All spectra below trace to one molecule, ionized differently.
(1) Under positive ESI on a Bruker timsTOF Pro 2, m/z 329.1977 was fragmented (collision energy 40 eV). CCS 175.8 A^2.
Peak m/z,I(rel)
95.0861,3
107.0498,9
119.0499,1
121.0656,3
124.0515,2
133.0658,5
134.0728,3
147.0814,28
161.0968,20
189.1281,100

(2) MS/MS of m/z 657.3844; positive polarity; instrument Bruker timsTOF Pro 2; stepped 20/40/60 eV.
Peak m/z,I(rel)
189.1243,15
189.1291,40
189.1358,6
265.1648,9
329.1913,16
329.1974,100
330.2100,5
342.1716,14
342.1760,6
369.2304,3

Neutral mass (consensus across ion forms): 328.1904 from 329.1977 as [M+H]+; 328.1886 from 657.3844 as [2M+H]+
{"formula": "C18H24N4O2", "fragments": "from the [M+H]+ precursor, 189.1281 C13H17O+, 161.0968 C11H13O+, 147.0814 C10H11O+, 133.0658 C9H9O+, 107.0498 C7H7O+", "smiles": "CCC(NC(=O)CCn1cncn1)c1ccc2c(c1)CC(C)(C)O2"}
